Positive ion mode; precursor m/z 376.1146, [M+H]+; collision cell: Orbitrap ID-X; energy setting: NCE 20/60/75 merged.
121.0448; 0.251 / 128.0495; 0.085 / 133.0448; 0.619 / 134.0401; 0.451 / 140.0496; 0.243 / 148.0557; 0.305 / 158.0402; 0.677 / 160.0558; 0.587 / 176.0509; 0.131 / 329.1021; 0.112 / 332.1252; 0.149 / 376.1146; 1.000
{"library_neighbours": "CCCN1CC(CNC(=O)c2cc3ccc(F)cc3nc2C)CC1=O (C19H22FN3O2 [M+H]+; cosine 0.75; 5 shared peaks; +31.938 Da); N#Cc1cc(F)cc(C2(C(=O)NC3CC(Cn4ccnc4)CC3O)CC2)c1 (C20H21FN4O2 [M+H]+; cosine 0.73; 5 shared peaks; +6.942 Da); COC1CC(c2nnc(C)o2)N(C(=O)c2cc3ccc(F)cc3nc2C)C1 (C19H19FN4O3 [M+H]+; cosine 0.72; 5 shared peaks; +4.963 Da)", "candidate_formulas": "C23H15F2NO2 (+0.6 ppm), C13H24F2NO5PS (-2.0 ppm), C10H20ClF2N7O2S (+4.7 ppm), C15H19F6NOS (-4.9 ppm); 56 CHNOPSFCl formulas within 5 ppm", "formula": "C23H15F2NO2", "fragments": "332.1252 C22H16F2N+; 329.1021 C22H13F2N+; 176.0509 C10H7FNO+; 160.0558 C10H7FN+; 158.0402 C10H5FN+; 148.0557 C9H7FN+; 140.0496 C10H6N+", "class": "Phenylquinolines", "groups": "carboxylic acid; benzene ring; pyridine; aryl fluoride", "smiles": "Cc1c(-c2ccc(-c3ccccc3F)cc2)nc2ccc(F)cc2c1C(=O)O", "name": "Brequinar"}
